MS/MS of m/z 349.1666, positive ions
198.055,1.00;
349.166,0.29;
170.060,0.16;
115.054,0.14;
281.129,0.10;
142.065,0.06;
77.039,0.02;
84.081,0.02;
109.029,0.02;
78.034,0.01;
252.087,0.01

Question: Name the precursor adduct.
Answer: [M+H]+
Question: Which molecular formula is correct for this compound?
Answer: C20H20N4O2
Question: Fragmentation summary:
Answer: 281.129 C17H17N2O2+; 198.055 C12H8NO2+; 170.060 C11H8NO+; 142.065 C10H8N+
Question: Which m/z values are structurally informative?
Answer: 77.039 = phenyl
Question: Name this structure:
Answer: 2-phenoxy-3-[3-(1H-pyrazol-1-yl)piperidine-1-carbonyl]pyridine
Question: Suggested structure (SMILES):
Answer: O=C(c1cccnc1Oc1ccccc1)N1CCCC(n2cccn2)C1
Question: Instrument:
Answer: Bruker timsTOF Pro 2
Question: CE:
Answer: 20/40/60 eV combined
Question: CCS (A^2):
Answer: 178.8
